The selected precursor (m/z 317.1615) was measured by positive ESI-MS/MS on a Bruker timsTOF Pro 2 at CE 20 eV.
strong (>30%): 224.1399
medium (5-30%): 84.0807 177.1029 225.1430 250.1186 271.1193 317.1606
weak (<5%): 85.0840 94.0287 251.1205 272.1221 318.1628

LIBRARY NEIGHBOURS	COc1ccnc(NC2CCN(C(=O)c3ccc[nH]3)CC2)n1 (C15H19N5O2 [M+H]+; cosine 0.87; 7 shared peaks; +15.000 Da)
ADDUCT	[M+H]+
CANDIDATE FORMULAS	C9H20N10OS (0.0 ppm), C16H20N4O3 (+2.2 ppm), C14H25N2O4P (-3.1 ppm), C13H24ClF3N2O (+4.1 ppm), C13H26F2O4S (+7.1 ppm); 36 CHNOPSFCl formulas within 10 ppm
FORMULA	C16H20N4O3
NEUTRAL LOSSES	C2H6O (ethanol) to 271.1193
DIAGNOSTIC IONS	84.0807 = tetrahydropyridinium (piperidine type)
NAME	ethyl 1-[1-(1H-pyrrole-2-carbonyl)piperidin-3-yl]-1H-pyrazole-4-carboxylate
SMILES	CCOC(=O)c1cnn(C2CCCN(C(=O)c3ccc[nH]3)C2)c1
